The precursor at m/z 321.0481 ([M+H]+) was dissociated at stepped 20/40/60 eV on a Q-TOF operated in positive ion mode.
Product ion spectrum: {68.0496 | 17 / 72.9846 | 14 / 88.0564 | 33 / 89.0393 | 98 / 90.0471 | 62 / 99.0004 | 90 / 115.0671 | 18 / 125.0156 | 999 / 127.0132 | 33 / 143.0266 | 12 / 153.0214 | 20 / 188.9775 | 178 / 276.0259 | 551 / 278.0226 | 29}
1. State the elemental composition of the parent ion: C12H15ClFN2O3S+
2. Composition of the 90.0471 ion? C4H7FO+
3. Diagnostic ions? 125.0156 = chlorobenzyl
4. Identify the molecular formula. C12H14ClFN2O3S
5. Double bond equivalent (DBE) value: 6
6. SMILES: Cc1c(Cl)cccc1S(=O)(=O)N1CC(F)CC1C(N)=O
